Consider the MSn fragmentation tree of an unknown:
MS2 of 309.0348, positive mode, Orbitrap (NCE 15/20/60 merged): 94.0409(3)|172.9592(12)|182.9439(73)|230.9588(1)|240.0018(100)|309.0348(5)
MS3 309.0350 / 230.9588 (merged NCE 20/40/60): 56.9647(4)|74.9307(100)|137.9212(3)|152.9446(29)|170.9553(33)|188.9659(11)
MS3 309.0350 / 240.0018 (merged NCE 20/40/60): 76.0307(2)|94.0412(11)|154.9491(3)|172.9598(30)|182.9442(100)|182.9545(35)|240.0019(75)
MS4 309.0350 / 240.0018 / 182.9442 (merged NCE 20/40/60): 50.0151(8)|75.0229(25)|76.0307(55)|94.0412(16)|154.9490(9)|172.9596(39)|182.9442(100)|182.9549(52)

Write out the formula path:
C12H14BrN4O+, minus C2H3N3 gives C10H11BrNO+, minus C3H7N gives C7H4BrO+
Which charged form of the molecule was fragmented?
[M+H]+
Formula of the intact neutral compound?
C12H13BrN4O
Assigned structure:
CC(CNC(=O)c1cccc(Br)c1)n1cncn1
